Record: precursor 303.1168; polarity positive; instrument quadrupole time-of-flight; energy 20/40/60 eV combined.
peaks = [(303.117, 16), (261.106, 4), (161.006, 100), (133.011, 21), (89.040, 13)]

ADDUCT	[M+H]+
NEUTRAL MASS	302.1089
FORMULA	C16H18N2O2S
NEUTRAL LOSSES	C2H2O (ketene) to 261.106
SMILES	c12ccccc1c(C(=O)NCC1CCN(C(C)=O)C1)cs2
